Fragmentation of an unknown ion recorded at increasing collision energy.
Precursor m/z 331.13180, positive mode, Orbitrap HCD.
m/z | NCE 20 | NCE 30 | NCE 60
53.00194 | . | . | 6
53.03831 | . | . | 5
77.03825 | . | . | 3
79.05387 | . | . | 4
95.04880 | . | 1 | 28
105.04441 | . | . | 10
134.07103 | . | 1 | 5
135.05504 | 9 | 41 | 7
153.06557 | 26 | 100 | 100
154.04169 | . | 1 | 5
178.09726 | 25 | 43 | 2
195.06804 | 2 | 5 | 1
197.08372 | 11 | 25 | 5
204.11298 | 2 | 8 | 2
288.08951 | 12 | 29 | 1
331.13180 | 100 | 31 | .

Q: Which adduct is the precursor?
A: [M+H]+
Q: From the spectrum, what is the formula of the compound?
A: C17H19ClN4O
Q: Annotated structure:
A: O=C(c1cc(C2CC2)[nH]n1)N1CCN(c2ccc(Cl)cc2)CC1
Q: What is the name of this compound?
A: 1-(4-CHLOROPHENYL)-4-(3-CYCLOPROPYL-1H-PYRAZOLE-5-CARBONYL)PIPERAZINE
